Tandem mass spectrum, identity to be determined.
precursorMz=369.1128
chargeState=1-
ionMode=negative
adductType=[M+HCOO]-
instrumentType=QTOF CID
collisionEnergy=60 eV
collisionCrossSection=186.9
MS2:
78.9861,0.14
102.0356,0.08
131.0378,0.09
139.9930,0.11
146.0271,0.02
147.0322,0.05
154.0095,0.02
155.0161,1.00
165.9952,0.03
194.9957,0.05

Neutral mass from [M+HCOO]-: 369.1128 - 44.9982 = 324.1146 Da.
Of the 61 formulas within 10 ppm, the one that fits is C15H20N2O4S (+0.7 ppm, RDBE 7).
Interpreting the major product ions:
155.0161 C7H7O2S-, loss of C9H14N2O4
139.9930 C6H4O2S-, loss of C10H17N2O4
131.0378 C8H5NO-, loss of C8H16NO5S
102.0356 C7H4N-, loss of C9H17NO6S
78.9861 CH3O2S-, loss of C15H18N2O4
Putative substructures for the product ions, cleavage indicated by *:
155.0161 *c1ccc(S(C)(=O)=O)cc1
139.9930 *c1ccc(S(*)(=O)=O)cc1
131.0378 *C(=O)NCc1ccc(*)cc1
102.0356 *NCc1ccc(*)cc1
Output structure CS(=O)(=O)c1ccc(CNC(=O)N2CC3CCC(C2)O3)cc1, formula C15H20N2O4S.
